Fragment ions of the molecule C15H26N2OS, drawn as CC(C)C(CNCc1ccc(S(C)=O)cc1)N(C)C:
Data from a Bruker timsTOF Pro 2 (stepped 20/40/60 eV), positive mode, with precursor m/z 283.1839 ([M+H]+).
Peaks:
# over 30%
107.0496 / 114.1281 / 153.0372 / 182.0638 / 238.1265
# 5 to 30%
77.0393 / 138.0137 / 283.1844
Collision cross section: 168.4
